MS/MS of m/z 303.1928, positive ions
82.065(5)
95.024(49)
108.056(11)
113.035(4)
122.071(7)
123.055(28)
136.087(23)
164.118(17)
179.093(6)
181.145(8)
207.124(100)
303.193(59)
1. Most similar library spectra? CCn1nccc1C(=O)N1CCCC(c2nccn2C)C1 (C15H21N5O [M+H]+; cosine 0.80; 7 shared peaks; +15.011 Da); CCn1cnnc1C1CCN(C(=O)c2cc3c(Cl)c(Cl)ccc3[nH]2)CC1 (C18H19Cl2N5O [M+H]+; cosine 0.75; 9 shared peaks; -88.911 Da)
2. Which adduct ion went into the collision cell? [M+H]+
3. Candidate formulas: C15H22N6O (0.0 ppm), C17H25F3O (-0.7 ppm), C14H26N2O5 (+4.5 ppm), C14H26F4O2 (-4.5 ppm); 9 CHNOPSFCl formulas within 5 ppm
4. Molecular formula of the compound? C15H22N6O
5. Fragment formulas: 207.124 C10H15N4O+, 164.118 C9H14N3+, 136.087 C7H10N3+, 123.055 C6H7N2O+, 95.024 C4H3N2O+
6. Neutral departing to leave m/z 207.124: C5H8N2
7. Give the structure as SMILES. CCn1cnnc1C1CCN(C(=O)c2ccnn2CC)CC1
8. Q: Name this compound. 1-(1-ETHYL-1H-PYRAZOLE-5-CARBONYL)-4-(4-ETHYL-4H-1,2,4-TRIAZOL-3-YL)PIPERIDINE
9. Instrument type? Orbitrap ID-X, MSn scans merged into one pseudo-MS2
10. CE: NCE 20/30/40/60 merged
